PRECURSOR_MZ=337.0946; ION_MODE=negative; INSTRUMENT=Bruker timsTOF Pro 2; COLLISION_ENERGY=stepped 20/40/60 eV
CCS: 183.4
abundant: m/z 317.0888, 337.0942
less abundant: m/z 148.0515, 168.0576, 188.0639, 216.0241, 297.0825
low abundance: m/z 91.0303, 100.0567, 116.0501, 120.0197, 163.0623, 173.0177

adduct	[M-H]-
neutral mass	338.1013
precursor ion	C15H15F2N4OS-
fragments	317.0888 C15H14FN4OS-, 297.0825 C15H13N4OS-, 216.0241 C10H6N3OS-
neutral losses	FH (hydrogen fluoride) to 317.0888
formula	C15H16F2N4OS
rdbe	9
groups	urea, benzene ring, pyrrolidine
smiles	O=C(Nc1nnc(Cc2ccccc2)s1)N1CCCC1C(F)F
name	(2S)-N-(5-benzyl-1,3,4-thiadiazol-2-yl)-2-(difluoromethyl)pyrrolidine-1-carboxamide
